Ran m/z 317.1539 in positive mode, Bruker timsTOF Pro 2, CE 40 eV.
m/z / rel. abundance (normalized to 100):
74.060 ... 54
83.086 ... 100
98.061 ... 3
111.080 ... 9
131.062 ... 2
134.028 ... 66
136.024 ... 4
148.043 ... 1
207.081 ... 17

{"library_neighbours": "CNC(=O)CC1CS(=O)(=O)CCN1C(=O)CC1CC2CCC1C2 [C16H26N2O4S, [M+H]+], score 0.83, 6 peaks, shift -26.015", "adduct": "[M+H]+", "formula": "C14H24N2O4S", "smiles": "CNC(=O)CC1CS(=O)(=O)CCN1C(=O)CC1CCCC1"}
